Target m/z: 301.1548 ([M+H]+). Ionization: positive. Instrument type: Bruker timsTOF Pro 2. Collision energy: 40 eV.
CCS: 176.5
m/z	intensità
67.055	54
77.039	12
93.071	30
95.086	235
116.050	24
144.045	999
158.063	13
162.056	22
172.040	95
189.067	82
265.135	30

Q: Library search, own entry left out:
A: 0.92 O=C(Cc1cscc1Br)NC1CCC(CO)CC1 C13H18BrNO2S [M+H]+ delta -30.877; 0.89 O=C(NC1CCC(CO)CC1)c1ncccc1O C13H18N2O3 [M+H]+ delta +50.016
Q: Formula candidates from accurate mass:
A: C17H20N2O3 (+0.4 ppm), C12H20F4N2O2 (+4.8 ppm), C14H27ClF2S (-4.9 ppm), C17H20F4 (-8.6 ppm); 32 CHNOPSFCl formulas within 10 ppm
Q: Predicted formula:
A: C17H20N2O3
Q: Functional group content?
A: amide, alcohol, benzene ring, pyridine
Q: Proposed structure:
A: O=C(NCC1(O)CCCCC1)c1cc(=O)c2ccccc2[nH]1
